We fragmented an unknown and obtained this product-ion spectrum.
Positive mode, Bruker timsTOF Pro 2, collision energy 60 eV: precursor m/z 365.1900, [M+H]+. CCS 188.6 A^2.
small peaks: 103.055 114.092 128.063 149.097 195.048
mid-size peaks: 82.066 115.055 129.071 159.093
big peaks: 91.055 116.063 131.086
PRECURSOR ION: C19H29N2O3S+
FORMULA: C19H28N2O3S
NAME: N-propyl-1-(5,6,7,8-tetrahydronaphthalene-2-sulfonyl)piperidine-4-carboxamide
SMILES: c1c(S(=O)(=O)N2CCC(C(=O)NCCC)CC2)ccc2c1CCCC2
